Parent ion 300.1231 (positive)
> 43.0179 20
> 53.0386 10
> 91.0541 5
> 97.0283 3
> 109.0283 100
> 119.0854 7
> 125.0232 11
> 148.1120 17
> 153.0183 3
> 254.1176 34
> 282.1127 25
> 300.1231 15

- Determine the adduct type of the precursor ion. [M+H]+
- Formula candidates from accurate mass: C8H19FN5O4P (-0.2 ppm), C17H17NO4 (+0.2 ppm), C9H21N3O6S (+2.4 ppm), C10H14F5N5 (-3.7 ppm); 17 CHNOPSFCl formulas within 5 ppm
- Composition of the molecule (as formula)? C17H17NO4
- Losses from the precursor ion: H2O (water) to 282.1127, CH2O2 (formic acid (or H2O + CO)) to 254.1176
- Do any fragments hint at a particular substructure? 91.0541 = benzyl/tropylium
- Identify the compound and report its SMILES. O=C(O)Cc1occc1C(=O)N1CCc2ccccc2CC1
- Instrument: Orbitrap ID-X, MSn scans merged into one pseudo-MS2
- Energy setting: stepped or merged NCE 20/30/40/60
